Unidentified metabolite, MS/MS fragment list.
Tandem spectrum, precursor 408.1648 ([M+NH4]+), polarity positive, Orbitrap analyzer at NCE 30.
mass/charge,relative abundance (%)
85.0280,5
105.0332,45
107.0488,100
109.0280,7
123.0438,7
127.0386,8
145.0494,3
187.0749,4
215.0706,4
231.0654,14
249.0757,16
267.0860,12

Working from [M+NH4]+: M = 408.1648 - 18.0338 = 390.1310 Da.
Formula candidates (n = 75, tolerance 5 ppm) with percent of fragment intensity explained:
C14H23FN6O2S2 +0.5 ppm, 93%
C20H22O8 -1.3 ppm, 100%
C17H14N10O2 +2.2 ppm, 93%
Under C20H22O8, m/z 127.0386 reads as C6H7O3+; under C17H14N10O2 it has no valid formula.
The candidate C20H22O8 wins on explained fragment intensity; error -1.3 ppm, RDBE 10.
Taking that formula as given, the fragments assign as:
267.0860 C13H15O6+, loss of C7H11NO2
249.0757 C13H13O5+, loss of C7H13NO3
231.0654 C13H11O4+, loss of C7H15NO4
107.0488 C7H7O+, loss of C13H19NO7
105.0332 C7H5O+, loss of C13H21NO7; benzoyl
Fragment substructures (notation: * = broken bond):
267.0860 *C1OC(COC(=O)c2ccccc2)C(O)C(O)C1O
107.0488 *c1ccccc1CO
105.0332 *C(=O)c1ccccc1
What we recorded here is Populin, with formula C20H22O8 and SMILES O=C(OCC1OC(Oc2ccccc2CO)C(O)C(O)C1O)c1ccccc1.
Exact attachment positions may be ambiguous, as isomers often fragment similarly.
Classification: Carbohydrates and carbohydrate conjugates
